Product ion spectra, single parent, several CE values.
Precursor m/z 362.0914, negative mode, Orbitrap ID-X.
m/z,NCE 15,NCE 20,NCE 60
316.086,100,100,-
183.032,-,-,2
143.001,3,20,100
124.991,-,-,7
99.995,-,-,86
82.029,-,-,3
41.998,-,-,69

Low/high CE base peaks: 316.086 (C16H15ClN3O2-) / 143.001 (C5H4ClN2O-).
ADDUCT: [M+HCOO]-
FRAGMENTS: 316.086 C16H15ClN3O2-, 143.001 C5H4ClN2O-, 99.995 C4H3ClN-, 41.998 CNO-
FORMULA: C16H16ClN3O2
SMILES: O=C1CCC(NC(=O)c2cc(Cl)c[nH]2)C(c2ccccc2)N1
